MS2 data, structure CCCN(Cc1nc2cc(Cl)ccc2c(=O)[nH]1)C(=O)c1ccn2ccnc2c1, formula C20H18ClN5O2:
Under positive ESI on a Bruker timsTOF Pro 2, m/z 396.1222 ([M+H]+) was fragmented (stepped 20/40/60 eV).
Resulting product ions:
mz 145.040 intens 100 <C8H5N2O+>
mz 117.045 intens 35 <C7H5N2+>
mz 396.123 intens 33 <C20H19ClN5O2+>
mz 90.034 intens 7
